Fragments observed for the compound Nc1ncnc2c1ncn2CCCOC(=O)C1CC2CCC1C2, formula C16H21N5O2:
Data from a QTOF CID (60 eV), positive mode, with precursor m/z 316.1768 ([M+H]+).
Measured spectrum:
67.055 85 C5H7+
93.070 64 C7H9+
95.086 999 C7H11+
119.036 54 C5H3N4+
136.062 143 C5H6N5+
148.062 45 C6H6N5+
176.093 58 C8H10N5+
